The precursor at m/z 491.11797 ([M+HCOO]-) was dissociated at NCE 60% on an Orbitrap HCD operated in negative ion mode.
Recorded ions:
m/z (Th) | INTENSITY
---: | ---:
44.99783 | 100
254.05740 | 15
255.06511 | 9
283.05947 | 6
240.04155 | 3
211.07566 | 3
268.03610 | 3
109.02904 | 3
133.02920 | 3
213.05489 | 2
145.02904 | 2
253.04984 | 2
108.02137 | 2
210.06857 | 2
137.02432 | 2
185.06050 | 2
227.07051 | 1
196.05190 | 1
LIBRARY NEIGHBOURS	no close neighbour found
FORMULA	C22H22O10
FRAGMENTS	283.05947 C16H11O5-; 255.06511 C15H11O4-; 254.05740 C15H10O4-; 240.04155 C14H8O4-; 44.99783 CHO2-
RDBE	12
NP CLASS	Shikimates and Phenylpropanoids; Isoflavonoids
GROUPS	alcohol; glycoside; benzene ring
SMILES	OCC1OC(Oc2ccc3c(c2)OCC2c4cc5c(cc4OC32)OCO5)C(O)C(O)C1O
NAME	Trifolirhizin
MAIN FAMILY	Fabaceae
